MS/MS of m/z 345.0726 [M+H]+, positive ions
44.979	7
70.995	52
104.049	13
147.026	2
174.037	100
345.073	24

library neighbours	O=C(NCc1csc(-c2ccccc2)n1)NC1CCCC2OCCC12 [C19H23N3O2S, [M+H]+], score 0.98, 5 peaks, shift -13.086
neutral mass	344.0653
candidate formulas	C17H16N2O2S2 (0.0 ppm), C11H15F3N2O5S (-0.2 ppm), C9H17F5N2O2S2 (+0.5 ppm), C16H18ClFO3S (+1.2 ppm), C17H13F5S (-1.4 ppm); 60 CHNOPSFCl formulas within 5 ppm
formula	C17H16N2O2S2
precursor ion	C17H17N2O2S2+
fragments	174.037 C10H8NS+
smiles	Cc1ccc(S(=O)(=O)NCc2csc(-c3ccccc3)n2)cc1
instrument	Orbitrap ID-X
collision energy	stepped or merged NCE 20/30/60
